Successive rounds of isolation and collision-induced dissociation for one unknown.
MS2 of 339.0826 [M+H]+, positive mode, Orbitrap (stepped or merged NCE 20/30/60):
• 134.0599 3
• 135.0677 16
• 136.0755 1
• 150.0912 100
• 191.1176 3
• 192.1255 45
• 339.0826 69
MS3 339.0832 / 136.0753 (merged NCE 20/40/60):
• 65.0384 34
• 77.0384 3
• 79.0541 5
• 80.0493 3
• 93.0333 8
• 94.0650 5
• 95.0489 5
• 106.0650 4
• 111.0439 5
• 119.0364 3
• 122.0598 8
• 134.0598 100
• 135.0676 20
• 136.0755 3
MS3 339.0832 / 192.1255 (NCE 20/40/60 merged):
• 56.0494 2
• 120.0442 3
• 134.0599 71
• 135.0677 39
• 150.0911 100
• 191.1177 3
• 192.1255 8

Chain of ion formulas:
C15H19N2O3S2+, minus C7H9NO2S2 gives C8H10NO+
C15H19N2O3S2+, minus C4H3O2S2 gives C11H16N2O+
1. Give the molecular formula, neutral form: C15H18N2O3S2
2. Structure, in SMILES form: COc1ccccc1N1CCN(S(=O)(=O)c2cccs2)CC1
